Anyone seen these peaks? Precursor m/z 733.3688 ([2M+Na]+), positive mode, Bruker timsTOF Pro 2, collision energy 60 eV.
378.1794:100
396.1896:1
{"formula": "C20H25N3O3", "rdbe": "10"}
